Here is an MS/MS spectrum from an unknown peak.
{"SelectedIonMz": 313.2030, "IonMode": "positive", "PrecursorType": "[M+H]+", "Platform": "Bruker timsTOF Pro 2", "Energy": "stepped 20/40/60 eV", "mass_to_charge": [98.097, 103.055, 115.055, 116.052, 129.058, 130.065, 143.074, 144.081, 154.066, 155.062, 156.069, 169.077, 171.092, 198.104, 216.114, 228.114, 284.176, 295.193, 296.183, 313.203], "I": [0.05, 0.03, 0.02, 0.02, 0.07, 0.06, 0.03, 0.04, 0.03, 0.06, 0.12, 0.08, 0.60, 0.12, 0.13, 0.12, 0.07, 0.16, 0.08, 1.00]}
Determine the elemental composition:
C18H24N4O
Substructures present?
amide, secondary amine, aniline nitrogen, benzene ring, pyridine, pyrrolidine
Suggested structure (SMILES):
CN(C)c1cc(C(=O)NC2CCNC2(C)C)nc2ccccc12
